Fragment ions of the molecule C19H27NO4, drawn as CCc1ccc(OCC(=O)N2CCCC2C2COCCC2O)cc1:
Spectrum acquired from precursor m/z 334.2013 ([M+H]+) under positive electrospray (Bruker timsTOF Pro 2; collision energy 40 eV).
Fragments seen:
peak_mz & Int. \\
79.0549 & 19 \\
83.0740 & 9 \\
91.0550 & 12 \\
105.0706 & 36 \\
107.0864 & 24 \\
108.0833 & 10 \\
112.0763 & 8 \\
135.0812 & 100 \\
136.1133 & 8 \\
152.1078 & 13 \\
154.1233 & 9 \\
204.1391 & 23 \\
